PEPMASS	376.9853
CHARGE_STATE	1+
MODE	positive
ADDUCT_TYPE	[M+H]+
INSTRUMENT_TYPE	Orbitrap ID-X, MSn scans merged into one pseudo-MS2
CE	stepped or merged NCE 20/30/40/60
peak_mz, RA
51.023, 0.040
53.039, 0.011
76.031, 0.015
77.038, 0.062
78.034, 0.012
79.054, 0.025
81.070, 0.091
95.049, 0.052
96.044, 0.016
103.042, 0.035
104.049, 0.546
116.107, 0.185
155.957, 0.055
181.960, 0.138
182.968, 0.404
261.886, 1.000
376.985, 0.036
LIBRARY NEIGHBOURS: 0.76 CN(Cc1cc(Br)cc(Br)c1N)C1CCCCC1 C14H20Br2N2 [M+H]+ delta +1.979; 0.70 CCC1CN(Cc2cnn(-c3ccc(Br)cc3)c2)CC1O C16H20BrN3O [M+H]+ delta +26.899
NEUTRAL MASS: 375.9786
FORMULA: C13H18Br2N2O
FRAGMENTS: 261.886 C7H6Br2N+, 182.968 C7H6BrN+, 116.107 C6H14NO+
GROUPS: alcohol, secondary amine, aniline nitrogen, benzene ring, aryl bromide
SMILES: C(NC1CCC(O)CC1)c1cc(Br)cc(Br)c1N
